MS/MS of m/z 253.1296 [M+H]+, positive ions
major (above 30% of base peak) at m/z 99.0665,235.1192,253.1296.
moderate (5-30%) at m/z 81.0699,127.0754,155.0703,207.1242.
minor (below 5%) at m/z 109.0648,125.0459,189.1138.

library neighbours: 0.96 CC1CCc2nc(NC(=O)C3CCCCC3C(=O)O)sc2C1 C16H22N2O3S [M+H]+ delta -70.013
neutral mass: 252.1222
candidate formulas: C11H16N4O3 (+0.3 ppm), C9H18F2N4S (+1.2 ppm), C11H24O2S2 (+2.2 ppm), C6H17ClN8O (+3.7 ppm), C8H17FN4O4 (-4.2 ppm)
formula: C11H16N4O3
neutral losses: H2O (water) to 235.1192, CH2O2 (formic acid (or H2O + CO)) to 207.1242
rdbe: 6
smiles: Cc1nc(NC(=O)C2CCCC(C(=O)O)C2)n[nH]1
instrument: Orbitrap ID-X
collision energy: NCE 20
